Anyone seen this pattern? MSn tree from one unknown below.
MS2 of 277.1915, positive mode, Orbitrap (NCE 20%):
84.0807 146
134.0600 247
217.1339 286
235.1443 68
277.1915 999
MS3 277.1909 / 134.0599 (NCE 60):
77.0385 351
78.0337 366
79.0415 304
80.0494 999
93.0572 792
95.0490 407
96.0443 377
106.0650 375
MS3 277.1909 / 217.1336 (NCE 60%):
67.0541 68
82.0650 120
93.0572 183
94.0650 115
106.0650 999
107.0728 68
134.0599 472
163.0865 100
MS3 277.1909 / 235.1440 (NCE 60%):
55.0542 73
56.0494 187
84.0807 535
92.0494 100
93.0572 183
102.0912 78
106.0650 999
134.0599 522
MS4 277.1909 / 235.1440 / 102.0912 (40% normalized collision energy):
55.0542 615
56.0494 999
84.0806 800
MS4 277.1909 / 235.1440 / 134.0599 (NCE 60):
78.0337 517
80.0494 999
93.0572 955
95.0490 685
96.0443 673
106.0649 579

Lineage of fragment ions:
C16H25N2O2+, minus C8H17NO gives C8H8NO+
C16H25N2O2+, minus C3H8O gives C13H17N2O+
C16H25N2O2+, minus C3H6 gives C13H19N2O2+, minus C8H7NO gives C5H12NO+
C16H25N2O2+, minus C3H6 gives C13H19N2O2+, minus C5H11NO gives C8H8NO+
Adduct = [M+H]+
Formula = C16H24N2O2
Smiles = CC(C)OC1CCN(C(=O)CCc2cccnc2)CC1
